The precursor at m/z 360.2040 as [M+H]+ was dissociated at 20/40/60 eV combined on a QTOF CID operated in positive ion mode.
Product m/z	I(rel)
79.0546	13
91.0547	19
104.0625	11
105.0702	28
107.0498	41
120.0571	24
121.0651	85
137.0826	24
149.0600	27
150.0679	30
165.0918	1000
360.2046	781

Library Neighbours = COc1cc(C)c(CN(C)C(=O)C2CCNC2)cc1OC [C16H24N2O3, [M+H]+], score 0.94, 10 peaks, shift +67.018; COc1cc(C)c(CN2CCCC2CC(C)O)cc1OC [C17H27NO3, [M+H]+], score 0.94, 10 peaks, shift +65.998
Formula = C18H25N5O3
Fragments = 165.0918 C10H13O2+; 150.0679 C7H8N3O+; 121.0651 C8H9O+; 107.0498 C7H7O+
Smiles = COc1cc(C)c(CN(C)C(=O)C2Cn3c(C)nnc3CN2)cc1OC
